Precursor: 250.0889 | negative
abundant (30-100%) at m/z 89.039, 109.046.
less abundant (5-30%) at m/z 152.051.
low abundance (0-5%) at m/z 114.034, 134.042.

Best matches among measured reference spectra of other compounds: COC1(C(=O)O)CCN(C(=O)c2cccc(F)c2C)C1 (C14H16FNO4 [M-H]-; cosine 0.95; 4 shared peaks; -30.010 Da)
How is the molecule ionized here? [M-H]-
Computed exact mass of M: 251.0958
What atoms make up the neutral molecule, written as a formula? C13H14FNO3
Assigned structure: C1(C(=O)O)CCN(C(=O)c2ccc(C)c(F)c2)C1
What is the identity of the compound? 1-(3-fluoro-4-methylbenzoyl)pyrrolidine-3-carboxylic acid
Which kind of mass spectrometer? Bruker timsTOF Pro 2
Which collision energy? 40 eV
CCS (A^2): 225.2
